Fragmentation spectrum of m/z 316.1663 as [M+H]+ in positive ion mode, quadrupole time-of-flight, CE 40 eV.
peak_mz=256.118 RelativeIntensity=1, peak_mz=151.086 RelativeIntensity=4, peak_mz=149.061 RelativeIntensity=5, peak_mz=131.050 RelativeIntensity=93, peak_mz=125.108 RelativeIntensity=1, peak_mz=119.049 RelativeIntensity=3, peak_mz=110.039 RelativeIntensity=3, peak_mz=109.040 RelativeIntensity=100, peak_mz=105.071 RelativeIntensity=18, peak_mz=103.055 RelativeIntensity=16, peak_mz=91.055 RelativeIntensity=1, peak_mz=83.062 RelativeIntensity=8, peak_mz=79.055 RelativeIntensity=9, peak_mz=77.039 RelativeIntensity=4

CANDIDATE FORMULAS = C14H22FN3O4 (-1.3 ppm), C17H21N3O3 (+2.3 ppm), C10H18FN9O2 (+7.2 ppm), C12H27F2N3S2 (-7.7 ppm); 34 CHNOPSFCl formulas within 10 ppm
FORMULA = C17H21N3O3
FRAGMENTS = 131.050 C9H7O+; 109.040 C5H5N2O+; 105.071 C8H9+
DIAGNOSTIC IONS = 77.039 = phenyl
SMILES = Cc1nn(C(C)C)cc1C(=O)NCCc1ccc(C(=O)O)cc1
